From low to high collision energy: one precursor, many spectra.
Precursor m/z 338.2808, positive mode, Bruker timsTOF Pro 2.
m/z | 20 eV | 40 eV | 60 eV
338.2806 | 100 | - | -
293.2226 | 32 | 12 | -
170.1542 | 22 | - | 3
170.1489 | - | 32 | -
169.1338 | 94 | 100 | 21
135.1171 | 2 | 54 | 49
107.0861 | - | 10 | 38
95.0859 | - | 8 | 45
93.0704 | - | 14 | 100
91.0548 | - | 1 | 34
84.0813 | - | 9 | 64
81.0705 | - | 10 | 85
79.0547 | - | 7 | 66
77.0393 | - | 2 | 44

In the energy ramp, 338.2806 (C19H36N3O2+) starts as the base peak and 93.0704 (C7H9+) ends as it.
Question: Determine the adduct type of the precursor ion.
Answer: [M+H]+
Question: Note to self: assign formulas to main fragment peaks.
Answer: 293.2226 C17H29N2O2+; 170.1542 C10H20NO+; 169.1338 C9H17N2O+; 135.1171 C10H15+; 107.0861 C8H11+; 95.0859 C7H11+; 93.0704 C7H9+; 91.0548 C7H7+
Question: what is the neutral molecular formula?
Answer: C19H35N3O2
Question: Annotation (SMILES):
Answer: C1(C2CCCCC2)CC(O)CN1C(=O)NC1CCCC(N(C)C)C1
